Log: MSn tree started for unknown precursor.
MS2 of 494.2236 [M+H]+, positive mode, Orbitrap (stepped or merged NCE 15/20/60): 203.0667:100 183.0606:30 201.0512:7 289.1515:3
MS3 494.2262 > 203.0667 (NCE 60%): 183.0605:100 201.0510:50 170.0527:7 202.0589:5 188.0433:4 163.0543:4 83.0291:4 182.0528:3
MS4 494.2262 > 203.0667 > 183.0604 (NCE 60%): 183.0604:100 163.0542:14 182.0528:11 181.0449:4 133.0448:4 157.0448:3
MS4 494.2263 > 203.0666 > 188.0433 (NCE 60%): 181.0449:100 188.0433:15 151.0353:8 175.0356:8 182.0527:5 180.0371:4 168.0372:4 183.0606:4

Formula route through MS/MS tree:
C28H30F2N3O3+ -(C15H21N3O3)-> C13H9F2+ -(FH)-> C13H8F+
C28H30F2N3O3+ -(C15H21N3O3)-> C13H9F2+ -(CH3)-> C12H6F2+
Formula: C28H29F2N3O3
Smiles: COC(=O)C(Cc1ccccc1)NC(=O)N1CCN(C(c2ccc(F)cc2)c2ccc(F)cc2)CC1
